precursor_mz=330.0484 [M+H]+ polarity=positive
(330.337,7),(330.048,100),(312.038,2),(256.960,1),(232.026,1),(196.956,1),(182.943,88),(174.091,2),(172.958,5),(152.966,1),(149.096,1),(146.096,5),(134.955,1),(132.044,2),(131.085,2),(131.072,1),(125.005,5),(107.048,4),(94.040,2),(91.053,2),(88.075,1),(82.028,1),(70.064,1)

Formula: C17H16BrNO
Fragments: 182.943 C7H4BrO+; 146.096 C10H12N+; 107.048 C7H7O+
Groups: amide; benzene ring; aryl bromide
Smiles: O=C(Nc1cccc2c1CCCC2)c1ccc(Br)cc1
Instrument: Orbitrap ID-X
Collision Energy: stepped or merged NCE 20/45/60
